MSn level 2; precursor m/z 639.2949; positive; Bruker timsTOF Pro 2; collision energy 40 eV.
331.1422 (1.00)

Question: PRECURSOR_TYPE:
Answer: [2M+Na]+
Question: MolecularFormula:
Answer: C19H20N2O2
Question: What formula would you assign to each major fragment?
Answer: 331.1422 C19H20N2NaO2+
